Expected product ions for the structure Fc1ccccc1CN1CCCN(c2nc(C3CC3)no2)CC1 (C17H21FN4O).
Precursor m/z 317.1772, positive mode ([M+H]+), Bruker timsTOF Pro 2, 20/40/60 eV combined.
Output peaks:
peak_mz | Abundance | label
109.0453 | 1000 | C7H6F+
317.1778 | 442 | C17H22FN4O+
207.0931 | 244 | 
83.0297 | 81 | 
235.1245 | 75 | 
126.0791 | 37 | 
Ion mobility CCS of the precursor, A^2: 171.9
